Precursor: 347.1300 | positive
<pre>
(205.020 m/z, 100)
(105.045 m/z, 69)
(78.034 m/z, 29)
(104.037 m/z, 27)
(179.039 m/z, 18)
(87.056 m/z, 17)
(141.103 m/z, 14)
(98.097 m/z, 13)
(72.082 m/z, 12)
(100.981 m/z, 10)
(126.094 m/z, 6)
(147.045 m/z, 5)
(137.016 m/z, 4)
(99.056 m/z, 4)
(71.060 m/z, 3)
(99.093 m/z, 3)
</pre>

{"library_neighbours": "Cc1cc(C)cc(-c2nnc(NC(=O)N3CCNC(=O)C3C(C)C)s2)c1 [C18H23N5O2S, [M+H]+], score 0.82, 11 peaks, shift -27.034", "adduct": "[M+H]+", "neutral_mass": "346.1212", "candidate_formulas": "C11H26N2O6S2 (-1.5 ppm), C9H24Cl2N8S (+1.6 ppm), C23H14N4 (+2.5 ppm), C15H18N6O2S (+4.4 ppm), C10H23ClN4O7 (-8.1 ppm); 81 CHNOPSFCl formulas within 10 ppm", "formula": "C15H18N6O2S", "fragments": "205.020 C8H5N4OS+, 179.039 C7H7N4S+, 141.103 C7H13N2O+, 105.045 C6H5N2+, 98.097 C6H12N+, 87.056 C3H7N2O+, 78.034 C5H4N+, 72.082 C4H10N+", "smiles": "N(C(=O)N1CCNC(=O)C1C(C)C)c1nnc(-c2ccccn2)s1", "instrument": "Bruker timsTOF Pro 2", "collision_energy": "60 eV"}
